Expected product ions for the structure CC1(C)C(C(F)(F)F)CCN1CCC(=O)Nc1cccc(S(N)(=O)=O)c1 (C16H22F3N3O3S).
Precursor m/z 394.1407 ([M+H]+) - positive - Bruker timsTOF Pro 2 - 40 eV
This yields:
LOW ABUNDANCE, <5%: 140.0879. LESS ABUNDANT, 5-30%: 160.0939 [C8H12F2N+]. ABUNDANT, >30%: 180.1002 [C8H13F3N+].
